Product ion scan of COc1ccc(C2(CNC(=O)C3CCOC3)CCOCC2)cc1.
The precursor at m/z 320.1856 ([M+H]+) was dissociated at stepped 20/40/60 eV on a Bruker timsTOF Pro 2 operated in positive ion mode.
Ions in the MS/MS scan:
91.055[0.09] = C7H7+; 97.065[0.23] = C6H9O+; 99.045[0.17] = C5H7O2+; 114.092[0.09] = C6H12NO+; 115.055[0.10] = C9H7+; 116.070[0.32] = C5H10NO2+; 121.066[0.85] = C8H9O+; 128.064[0.08] = C10H8+; 129.071[0.09] = C10H9+; 144.058[0.36] = C10H8O+; 146.073[0.17] = C10H10O+; 158.073[0.15] = C11H10O+; 159.081[0.68] = C11H11O+; 161.097[0.24] = C11H13O+; 172.089[0.15] = C12H12O+; 182.119[0.13] = C10H16NO2+; 187.113[0.75] = C13H15O+; 205.123[0.34] = C13H17O2+; 212.129[0.52] = C11H18NO3+; 320.187[1.00] = C18H26NO4+
